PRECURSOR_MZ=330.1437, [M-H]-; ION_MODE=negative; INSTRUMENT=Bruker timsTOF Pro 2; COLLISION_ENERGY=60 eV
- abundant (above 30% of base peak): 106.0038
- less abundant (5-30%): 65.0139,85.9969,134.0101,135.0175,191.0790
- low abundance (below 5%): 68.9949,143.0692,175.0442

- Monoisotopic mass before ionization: 331.1508
- Neutral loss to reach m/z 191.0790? C7H9NO2
- Determine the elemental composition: C15H20F3N3O2
- In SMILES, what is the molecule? CC(C)(C)n1ncc(C(=O)NC2C=CC(CO)C2)c1C(F)(F)F
